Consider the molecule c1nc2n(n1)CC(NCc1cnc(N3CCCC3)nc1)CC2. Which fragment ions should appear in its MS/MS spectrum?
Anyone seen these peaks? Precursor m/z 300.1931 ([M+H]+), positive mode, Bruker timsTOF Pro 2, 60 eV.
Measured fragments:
# ≤ 5 %
106.0657,161.0945 [C9H11N3+]
# 5–30 %
80.0499,81.0453 [C4H5N2+],93.0448 [C5H5N2+],108.0561 [C5H6N3+],120.0555 [C6H6N3+],121.0633 [C6H7N3+],122.0715 [C6H8N3+],133.0766 [C8H9N2+],135.0922,150.1024 [C8H12N3+]
# > 30 %
107.0607 [C6H7N2+],134.0719 [C7H8N3+],162.1033 [C9H12N3+]
